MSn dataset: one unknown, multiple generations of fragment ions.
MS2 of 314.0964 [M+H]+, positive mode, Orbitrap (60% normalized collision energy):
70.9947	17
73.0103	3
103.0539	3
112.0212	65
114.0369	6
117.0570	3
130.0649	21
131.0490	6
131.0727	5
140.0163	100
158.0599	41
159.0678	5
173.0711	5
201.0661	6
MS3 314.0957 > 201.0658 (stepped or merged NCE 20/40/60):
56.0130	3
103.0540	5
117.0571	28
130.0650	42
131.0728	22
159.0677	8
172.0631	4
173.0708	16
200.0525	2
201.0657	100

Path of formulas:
C16H16N3O2S+ -(C5H7NS)-> C11H9N2O2+
Formula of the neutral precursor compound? C16H15N3O2S
Best-matching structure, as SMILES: Cc1nc(C)c(C(=O)NCc2ccc(-c3ccco3)nc2)s1
